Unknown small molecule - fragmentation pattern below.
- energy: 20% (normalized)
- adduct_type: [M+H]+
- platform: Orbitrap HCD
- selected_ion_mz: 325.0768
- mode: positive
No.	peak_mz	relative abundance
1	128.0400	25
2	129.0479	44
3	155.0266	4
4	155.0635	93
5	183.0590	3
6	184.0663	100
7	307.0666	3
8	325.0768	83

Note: [M+H]+ assumed; M = 325.0768 - 1.0073 = 324.0695 Da.
48 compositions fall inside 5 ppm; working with C15H17ClN2O2S (-1.2 ppm; RDBE 8).
Assigned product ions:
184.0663 C8H12N2OS+, loss of C7H6ClO
155.0635 C7H11N2S+, loss of C8H7ClO2
155.0266 C6H7N2OS+, loss of C9H11ClO
129.0479 C5H9N2S+, loss of C10H9ClO2
128.0400 C5H8N2S+, loss of C10H10ClO2
The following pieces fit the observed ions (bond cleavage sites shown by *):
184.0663 *C(C)C(=O)Nc1nc(C)c(C)s1
155.0266 *C(=O)Nc1nc(C)c(C)s1
129.0479 *Nc1nc(C)c(C)s1
128.0400 *Nc1nc(C)c(C)s1
Pretty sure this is Cc1cc(Cl)ccc1OC(C)C(=O)Nc1nc(C)c(C)s1 - formula checks out as C15H17ClN2O2S.
